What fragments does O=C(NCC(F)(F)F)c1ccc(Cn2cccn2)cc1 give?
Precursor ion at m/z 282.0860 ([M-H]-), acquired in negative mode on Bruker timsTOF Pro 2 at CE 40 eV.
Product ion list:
m/z 65.9985 32 | 67.0307 33 C3H3N2- | 68.9964 41 CF3- | 76.0006 37 C2F2N- | 86.0056 48 C3HFNO- | 103.9957 100 C3F2NO- | 115.0431 5 C8H5N- | 157.0769 5 C10H9N2- | 162.0353 8 | 175.0429 4 | 193.0645 26 | 194.0727 32 C12H8N3-.
CCS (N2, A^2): 164.5
